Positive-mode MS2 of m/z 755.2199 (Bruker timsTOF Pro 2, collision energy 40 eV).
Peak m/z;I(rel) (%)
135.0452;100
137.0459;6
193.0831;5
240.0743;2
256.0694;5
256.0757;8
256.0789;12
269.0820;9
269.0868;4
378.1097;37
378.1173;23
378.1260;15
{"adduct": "[2M+H]+", "formula": "C17H19N3O5S", "groups": "sulfonamide, urea, benzene ring", "smiles": "CC(NC(=O)NCc1ccc2c(c1)OCO2)c1cccc(S(N)(=O)=O)c1"}
